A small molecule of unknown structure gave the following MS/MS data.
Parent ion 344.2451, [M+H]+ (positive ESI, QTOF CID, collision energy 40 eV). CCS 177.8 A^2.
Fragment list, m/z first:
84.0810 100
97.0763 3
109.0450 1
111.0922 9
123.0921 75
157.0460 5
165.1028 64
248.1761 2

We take [M+H]+, so the intact neutral weighs 344.2451 - 1.0073 = 343.2378 Da.
At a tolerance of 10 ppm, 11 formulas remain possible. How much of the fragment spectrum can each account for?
C16H30FN5O2 -1.5 ppm, 97%
C19H29N5O +1.8 ppm, 98%
C17H34N3O2P -3.0 ppm, 97%
Formula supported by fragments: C19H29N5O, +1.8 ppm, RDBE 8.
Major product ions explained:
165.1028 C9H13N2O+, loss of C10H17N3
123.0921 C7H11N2+, loss of C12H19N3O
111.0922 C6H11N2+, loss of C13H19N3O
84.0810 C5H10N+, loss of C14H20N4O; tetrahydropyridinium (piperidine type)
Cleaved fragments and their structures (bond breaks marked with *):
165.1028 *C(=O)CCc1c(C)nn(C)c1C
123.0921 *Cc1c(C)nn(C)c1C
111.0922 *c1c(C)nn(C)c1C
84.0810 *C1CCCN(*)C1
Note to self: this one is n1(C)nc(C)c(CCC(=O)N2CCCC(n3ccnc3CC)C2)c1C, C19H29N5O.
